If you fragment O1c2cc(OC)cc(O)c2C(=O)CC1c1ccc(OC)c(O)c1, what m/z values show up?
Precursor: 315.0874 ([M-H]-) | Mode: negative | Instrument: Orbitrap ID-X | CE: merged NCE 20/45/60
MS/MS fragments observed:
#mass	I	label
315.0864	1.00	C17H15O6-
134.0365	0.32	C8H6O2-
165.0185	0.20	C8H5O4-
135.0443	0.18	C8H7O2-
